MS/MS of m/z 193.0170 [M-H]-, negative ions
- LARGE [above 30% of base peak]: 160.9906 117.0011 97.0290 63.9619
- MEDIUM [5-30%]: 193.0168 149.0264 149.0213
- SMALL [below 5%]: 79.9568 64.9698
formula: C6H10O5S
fragments: 160.9906 C5H5O4S-, 117.0011 C4H5O2S-, 63.9619 O2S-
smiles: COC1(C(=O)O)CCS(=O)(=O)C1
instrument: Orbitrap ID-X
collision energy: 20% (normalized)
